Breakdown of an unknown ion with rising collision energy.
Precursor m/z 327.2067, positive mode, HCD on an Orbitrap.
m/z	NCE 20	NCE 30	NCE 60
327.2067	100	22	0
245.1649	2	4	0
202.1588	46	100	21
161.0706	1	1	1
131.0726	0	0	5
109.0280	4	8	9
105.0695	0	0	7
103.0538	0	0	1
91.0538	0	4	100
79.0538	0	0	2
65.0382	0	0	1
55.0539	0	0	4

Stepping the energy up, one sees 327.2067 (C20H27N2O2+) lose its lead to 91.0538 (C7H7+).
1. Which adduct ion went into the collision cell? [M+H]+
2. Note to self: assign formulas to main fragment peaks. 202.1588 C14H20N+, 91.0538 C7H7+
3. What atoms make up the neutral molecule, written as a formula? C20H26N2O2
4. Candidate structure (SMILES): CCCCCCc1ccc(C(C)=NNC(=O)c2ccoc2C)cc1
5. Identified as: N'-[1-(4-hexylphenyl)ethylidene]-2-methyl-3-furohydrazide
